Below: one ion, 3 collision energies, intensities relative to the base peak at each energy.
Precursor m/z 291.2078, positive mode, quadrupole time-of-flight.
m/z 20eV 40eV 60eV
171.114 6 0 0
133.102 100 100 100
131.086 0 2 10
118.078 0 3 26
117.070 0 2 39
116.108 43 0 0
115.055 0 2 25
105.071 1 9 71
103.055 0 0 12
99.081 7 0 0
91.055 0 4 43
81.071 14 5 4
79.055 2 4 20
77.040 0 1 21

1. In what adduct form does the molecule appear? [M+H]+
2. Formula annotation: C17H26N2O2
3. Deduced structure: Cc1cc(C)c(CNC(=O)NC2CC(CCO)C2)c(C)c1
